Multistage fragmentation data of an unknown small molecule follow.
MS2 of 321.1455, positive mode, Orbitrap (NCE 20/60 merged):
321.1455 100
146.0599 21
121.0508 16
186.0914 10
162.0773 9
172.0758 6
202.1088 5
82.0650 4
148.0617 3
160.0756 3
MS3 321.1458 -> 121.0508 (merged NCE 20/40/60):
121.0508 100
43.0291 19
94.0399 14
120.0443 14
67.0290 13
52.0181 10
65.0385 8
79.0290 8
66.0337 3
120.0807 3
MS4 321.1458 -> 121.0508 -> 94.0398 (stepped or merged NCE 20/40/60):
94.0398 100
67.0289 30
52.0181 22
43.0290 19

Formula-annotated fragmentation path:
C17H17N6O+ -(C12H12N2O)-> C5H5N4+ -(CHN)-> C4H4N3+
1. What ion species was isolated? [M+H]+
2. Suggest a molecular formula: C17H16N6O
3. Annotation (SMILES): c1ccc2oc(C3CCCN(c4ccc5nncn5n4)C3)nc2c1
